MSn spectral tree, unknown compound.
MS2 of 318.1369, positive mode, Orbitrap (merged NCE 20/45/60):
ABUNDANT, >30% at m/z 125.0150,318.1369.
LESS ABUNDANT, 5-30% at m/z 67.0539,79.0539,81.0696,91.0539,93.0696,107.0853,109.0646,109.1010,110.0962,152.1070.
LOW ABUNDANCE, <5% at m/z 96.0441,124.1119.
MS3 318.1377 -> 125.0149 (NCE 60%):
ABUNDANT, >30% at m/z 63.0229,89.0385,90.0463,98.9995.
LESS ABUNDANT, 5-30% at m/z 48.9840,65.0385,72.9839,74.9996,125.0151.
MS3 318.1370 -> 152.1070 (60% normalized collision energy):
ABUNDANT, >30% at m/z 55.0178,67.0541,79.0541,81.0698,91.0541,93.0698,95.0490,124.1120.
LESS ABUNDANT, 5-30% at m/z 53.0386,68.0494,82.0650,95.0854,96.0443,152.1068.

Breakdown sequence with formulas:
C17H21ClN3O+ -(C10H15N3O)-> C7H6Cl+
Ion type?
[M+H]+
Q: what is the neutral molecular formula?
C17H20ClN3O
Predicted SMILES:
Clc1ccc(Cc2noc(CC3CC4CCC(C3)N4)n2)cc1
